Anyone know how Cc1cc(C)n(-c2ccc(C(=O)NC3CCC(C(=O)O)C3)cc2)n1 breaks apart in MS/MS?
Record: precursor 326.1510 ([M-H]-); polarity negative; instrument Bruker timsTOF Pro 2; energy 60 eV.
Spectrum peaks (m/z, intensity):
- STRONG (over 30%): 95.061; 156.069
- MEDIUM (5 to 30%): 171.093; 91.042
- WEAK (up to 5%): 90.034; 116.051
CCS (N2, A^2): 192.9
